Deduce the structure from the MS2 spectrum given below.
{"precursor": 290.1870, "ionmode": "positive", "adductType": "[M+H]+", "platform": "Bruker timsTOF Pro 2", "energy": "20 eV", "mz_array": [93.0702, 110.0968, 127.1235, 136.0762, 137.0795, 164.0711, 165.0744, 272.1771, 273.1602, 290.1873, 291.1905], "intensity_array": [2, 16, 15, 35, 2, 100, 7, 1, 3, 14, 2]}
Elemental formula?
C16H23N3O2
What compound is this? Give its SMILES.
Cc1cc(C)c(CC(=O)NC2CC(N)C23CCC3)c(=O)[nH]1
